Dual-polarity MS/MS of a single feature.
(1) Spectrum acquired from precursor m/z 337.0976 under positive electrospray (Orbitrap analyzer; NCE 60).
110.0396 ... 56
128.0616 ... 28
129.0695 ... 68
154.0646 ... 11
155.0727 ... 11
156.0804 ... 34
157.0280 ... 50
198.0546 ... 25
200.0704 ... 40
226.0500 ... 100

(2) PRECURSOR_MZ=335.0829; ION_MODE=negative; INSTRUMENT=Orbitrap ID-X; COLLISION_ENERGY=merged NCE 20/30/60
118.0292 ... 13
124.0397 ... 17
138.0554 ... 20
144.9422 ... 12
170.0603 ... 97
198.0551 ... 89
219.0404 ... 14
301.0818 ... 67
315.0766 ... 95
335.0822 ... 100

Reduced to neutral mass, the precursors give 336.0903 from 337.0976 as [M+H]+, 336.0902 from 335.0829 as [M-H]-.
{"formula": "C19H13FN2O3", "fragments": "from the [M+H]+ precursor, 226.0500 C13H8NO3+; 200.0704 C12H10NO2+; 198.0546 C12H8NO2+; 156.0804 C11H10N+; 110.0396 C6H5FN+", "smiles": "c1cccc2oc(=O)c3cc(C(=O)Nc4ccccc4F)n(C)c3c12", "name": "N-(2-FLUOROPHENYL)-1-METHYL-4-OXO-1H,4H-CHROMENO[4,3-B]PYRROLE-2-CARBOXAMIDE"}
